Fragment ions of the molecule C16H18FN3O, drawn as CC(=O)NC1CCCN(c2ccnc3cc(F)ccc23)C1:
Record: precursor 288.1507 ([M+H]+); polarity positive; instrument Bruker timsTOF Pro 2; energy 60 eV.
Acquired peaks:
{"ms2": [[67.055, 5], [82.065, 9], [84.081, 100], [126.092, 8], [128.049, 2], [146.041, 11], [147.048, 23], [155.061, 9], [161.064, 3], [162.062, 5], [163.067, 31], [173.051, 3], [174.061, 21], [175.067, 35], [186.060, 5], [187.066, 13], [189.083, 3], [199.066, 6], [200.073, 6], [201.083, 12]]}
CCS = 163.6
